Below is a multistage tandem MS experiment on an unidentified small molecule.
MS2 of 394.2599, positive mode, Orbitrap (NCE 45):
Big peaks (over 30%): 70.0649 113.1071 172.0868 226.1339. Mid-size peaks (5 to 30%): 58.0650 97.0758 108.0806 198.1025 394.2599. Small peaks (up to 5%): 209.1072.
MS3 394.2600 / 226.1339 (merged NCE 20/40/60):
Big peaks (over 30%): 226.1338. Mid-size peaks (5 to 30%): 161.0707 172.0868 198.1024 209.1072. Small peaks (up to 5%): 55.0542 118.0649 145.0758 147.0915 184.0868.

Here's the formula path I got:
C23H32N5O+, minus C9H16N2O gives C14H16N3+
Adduct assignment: [M+H]+
Proposed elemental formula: C23H31N5O
Structure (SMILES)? C(#N)c1cc2c(nc1N1CCC(OCC#CCN3CCN(C)CC3)CC1)CCC2
